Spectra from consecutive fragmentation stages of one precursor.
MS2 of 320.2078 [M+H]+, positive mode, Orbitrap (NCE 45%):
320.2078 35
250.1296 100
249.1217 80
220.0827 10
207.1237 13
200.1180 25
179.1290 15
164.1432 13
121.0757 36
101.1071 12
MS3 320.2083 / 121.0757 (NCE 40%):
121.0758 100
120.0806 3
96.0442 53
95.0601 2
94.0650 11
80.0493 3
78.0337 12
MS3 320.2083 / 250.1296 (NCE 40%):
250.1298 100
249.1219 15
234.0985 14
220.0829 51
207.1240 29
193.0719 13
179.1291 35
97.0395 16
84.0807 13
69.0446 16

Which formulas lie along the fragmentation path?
C16H26N5O2+, minus C5H10 gives C11H16N5O2+
{"formula": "C16H25N5O2", "smiles": "C(CCCC)n1c(N2CCCCC2)nc2c1c(=O)[nH]c(=O)n2C"}
